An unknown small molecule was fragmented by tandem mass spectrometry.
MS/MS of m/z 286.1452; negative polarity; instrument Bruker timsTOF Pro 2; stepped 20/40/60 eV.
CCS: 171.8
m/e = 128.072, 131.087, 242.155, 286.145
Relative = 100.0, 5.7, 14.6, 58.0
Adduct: [M-H]-
Formula: C17H21NO3
Smiles: O=C(O)C1CCCN(C(=O)CCC=Cc2ccccc2)C1
